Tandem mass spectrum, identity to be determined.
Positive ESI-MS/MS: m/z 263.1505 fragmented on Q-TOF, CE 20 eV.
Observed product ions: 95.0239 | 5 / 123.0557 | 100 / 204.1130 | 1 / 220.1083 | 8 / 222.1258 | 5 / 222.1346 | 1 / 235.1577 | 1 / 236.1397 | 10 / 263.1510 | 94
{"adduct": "[M+H-CH3OH]+", "formula": "C14H22N4O3", "rdbe": "6", "smiles": "CCn1cc(C(=O)N2CCCC2(COC)C(=O)NC)cn1", "name": "1-(1-ethyl-1H-pyrazole-4-carbonyl)-2-(methoxymethyl)-N-methylpyrrolidine-2-carboxamide"}
